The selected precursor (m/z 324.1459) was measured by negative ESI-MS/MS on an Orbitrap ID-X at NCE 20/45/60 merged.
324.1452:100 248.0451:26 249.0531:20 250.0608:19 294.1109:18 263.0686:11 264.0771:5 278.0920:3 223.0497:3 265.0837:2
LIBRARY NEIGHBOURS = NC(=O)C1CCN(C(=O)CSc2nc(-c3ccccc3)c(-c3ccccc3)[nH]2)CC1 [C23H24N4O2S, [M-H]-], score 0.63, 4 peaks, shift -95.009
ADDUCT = [M-H]-
CANDIDATE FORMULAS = C13H24FNO7 (-1.5 ppm), C9H20F5N5O2 (-1.7 ppm), C17H19N5O2 (-2.1 ppm); 15 CHNOPSFCl formulas within 5 ppm
FORMULA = C17H19N5O2
FRAGMENTS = 250.0608 C14H8N3O2-, 249.0531 C14H7N3O2-, 248.0451 C14H6N3O2-
CLASS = Isoquinoline quinones
SMILES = NCCNc1ccc(NCCN)c2c1C(=O)c1ccncc1C2=O
NAME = Pixantrone
